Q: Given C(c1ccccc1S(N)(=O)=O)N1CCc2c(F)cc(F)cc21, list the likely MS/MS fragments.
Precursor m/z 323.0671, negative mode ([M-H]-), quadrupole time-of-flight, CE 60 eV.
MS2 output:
```
107.030; 6.4% C7H4F-
127.037; 8.2% C7H5F2-
132.026; 8.9% C8H3FN-
141.002; 2.0% C6H5O2S-
152.032; 100.0% C8H4F2N-
154.047; 12.8% C8H6F2N-
```
Collision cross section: 171.2
